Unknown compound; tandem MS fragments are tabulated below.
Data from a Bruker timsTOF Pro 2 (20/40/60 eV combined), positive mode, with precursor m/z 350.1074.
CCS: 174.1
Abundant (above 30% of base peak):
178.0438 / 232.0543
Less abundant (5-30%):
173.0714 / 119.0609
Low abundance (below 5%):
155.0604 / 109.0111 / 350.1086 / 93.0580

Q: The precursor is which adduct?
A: [M+H]+
Q: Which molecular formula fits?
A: C18H15N5OS
Q: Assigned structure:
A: N#Cc1ccccc1NC(=O)CCSc1nncn1-c1ccccc1
